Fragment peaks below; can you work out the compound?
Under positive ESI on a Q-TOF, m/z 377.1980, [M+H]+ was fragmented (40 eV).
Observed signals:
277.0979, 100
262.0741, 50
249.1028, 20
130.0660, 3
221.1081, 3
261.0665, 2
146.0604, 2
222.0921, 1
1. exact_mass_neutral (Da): 376.1899
2. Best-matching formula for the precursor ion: C22H25N4O2+
3. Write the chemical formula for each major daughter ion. 277.0979 C17H13N2O2+; 262.0741 C16H10N2O2+; 249.1028 C16H13N2O+
4. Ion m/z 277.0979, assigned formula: C17H13N2O2+
5. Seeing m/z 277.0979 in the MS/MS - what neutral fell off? C5H12N2
6. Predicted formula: C22H24N4O2
7. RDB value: 13
8. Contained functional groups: amide, methoxy, secondary amine, benzene ring, pyrrolidine, pyrazole
9. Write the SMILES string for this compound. COc1ccccc1-c1nn(-c2ccccc2)cc1C(=O)N(C)C1CCNC1
10. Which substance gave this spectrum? 3-(2-methoxyphenyl)-N-methyl-1-phenyl-N-(pyrrolidin-3-yl)-1H-pyrazole-4-carboxamide
